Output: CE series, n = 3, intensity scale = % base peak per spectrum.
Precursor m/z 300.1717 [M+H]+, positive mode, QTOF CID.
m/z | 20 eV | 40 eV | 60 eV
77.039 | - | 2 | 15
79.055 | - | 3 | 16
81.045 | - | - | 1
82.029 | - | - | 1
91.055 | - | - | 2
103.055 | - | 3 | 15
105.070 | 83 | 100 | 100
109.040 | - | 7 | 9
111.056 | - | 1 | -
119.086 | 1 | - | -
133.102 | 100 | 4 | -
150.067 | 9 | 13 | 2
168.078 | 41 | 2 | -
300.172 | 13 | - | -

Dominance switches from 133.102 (C10H13+) to 105.070 (C8H9+) across the collision energy range.
Note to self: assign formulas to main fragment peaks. 168.078 C7H10N3O2+, 150.067 C7H8N3O+, 133.102 C10H13+, 105.070 C8H9+, 103.055 C8H7+, 79.055 C6H7+, 77.039 C6H5+. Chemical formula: C17H21N3O2. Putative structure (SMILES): n1ccc(C(=O)N(C)C(C)Cc2ccc(C)cc2)nc1OC. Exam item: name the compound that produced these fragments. 2-methoxy-N-methyl-N-[1-(4-methylphenyl)propan-2-yl]pyrimidine-4-carboxamide.
